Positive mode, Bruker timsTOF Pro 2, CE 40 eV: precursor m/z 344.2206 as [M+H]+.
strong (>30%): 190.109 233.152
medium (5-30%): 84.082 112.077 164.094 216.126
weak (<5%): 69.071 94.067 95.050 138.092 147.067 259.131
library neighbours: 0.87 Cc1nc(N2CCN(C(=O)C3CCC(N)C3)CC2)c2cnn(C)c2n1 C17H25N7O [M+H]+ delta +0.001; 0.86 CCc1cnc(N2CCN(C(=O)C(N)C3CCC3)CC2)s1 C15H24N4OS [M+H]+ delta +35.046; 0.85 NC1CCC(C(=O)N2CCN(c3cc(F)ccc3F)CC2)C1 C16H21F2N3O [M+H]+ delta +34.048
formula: C17H25N7O
smiles: N1(C(=O)C2CCCC2N)CCN(c2nc(C)nc3c2cnn3C)CC1
